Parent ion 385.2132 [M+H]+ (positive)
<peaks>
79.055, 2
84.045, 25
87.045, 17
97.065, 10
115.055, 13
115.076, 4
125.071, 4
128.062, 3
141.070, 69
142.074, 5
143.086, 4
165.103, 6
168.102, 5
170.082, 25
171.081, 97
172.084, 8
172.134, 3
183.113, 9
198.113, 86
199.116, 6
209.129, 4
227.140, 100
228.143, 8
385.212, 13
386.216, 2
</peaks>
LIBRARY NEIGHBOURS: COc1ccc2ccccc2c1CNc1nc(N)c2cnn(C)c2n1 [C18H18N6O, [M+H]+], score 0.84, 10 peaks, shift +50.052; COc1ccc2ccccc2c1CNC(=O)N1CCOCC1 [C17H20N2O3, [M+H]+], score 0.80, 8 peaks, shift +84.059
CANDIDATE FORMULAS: C22H34ClFS (+1.4 ppm), C22H28N2O4 (+2.6 ppm), C20H30F2N2OS (+3.2 ppm), C22H31ClF2O (+7.2 ppm); 62 CHNOPSFCl formulas within 10 ppm
FORMULA: C22H28N2O4
FRAGMENTS: 227.140 C11H19N2O3+; 198.113 C10H16NO3+; 171.081 C12H11O+; 170.082 C8H12NO3+; 141.070 C11H9+; 115.055 C9H7+; 87.045 C4H7O2+; 84.045 C4H6NO+
SMILES: c1(CNC(=O)N2CC(C)OC3(CCOCC3)C2)c(OC)ccc2ccccc12
INSTRUMENT: Bruker timsTOF Pro 2
COLLISION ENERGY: stepped 20/40/60 eV
CCS: 192.9
